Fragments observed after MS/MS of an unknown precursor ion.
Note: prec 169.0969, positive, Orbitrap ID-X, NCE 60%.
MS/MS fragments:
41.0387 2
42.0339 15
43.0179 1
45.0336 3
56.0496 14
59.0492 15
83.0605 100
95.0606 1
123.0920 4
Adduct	[M+H]+
Formula	C8H12N2O2
Smiles	Cc1ccn(C(C)(C)C(=O)O)n1
